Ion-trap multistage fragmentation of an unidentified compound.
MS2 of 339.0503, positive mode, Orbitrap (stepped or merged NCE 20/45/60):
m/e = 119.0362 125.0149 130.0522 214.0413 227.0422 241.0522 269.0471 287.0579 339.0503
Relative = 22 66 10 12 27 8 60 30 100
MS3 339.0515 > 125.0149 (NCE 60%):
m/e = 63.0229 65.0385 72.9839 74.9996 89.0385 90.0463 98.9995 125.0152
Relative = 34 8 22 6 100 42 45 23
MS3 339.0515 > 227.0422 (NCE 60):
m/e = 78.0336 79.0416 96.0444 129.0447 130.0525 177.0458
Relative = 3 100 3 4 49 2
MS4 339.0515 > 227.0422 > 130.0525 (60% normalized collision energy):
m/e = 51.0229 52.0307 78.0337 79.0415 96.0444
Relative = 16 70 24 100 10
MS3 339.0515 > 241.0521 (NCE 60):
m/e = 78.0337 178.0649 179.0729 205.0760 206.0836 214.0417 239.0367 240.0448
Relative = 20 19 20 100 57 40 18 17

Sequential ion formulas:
C16H11ClF3N2O+ -(C6H5Cl)-> C10H6F3N2O+ -(C2F3O)-> C8H6N2+
C16H11ClF3N2O+ -(C2HF3O)-> C14H10ClN2+
Ionization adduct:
[M+H]+
Chemical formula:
C16H10ClF3N2O
Candidate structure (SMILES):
O=C(c1nc(Cc2ccc(Cl)cc2)n2ccccc12)C(F)(F)F
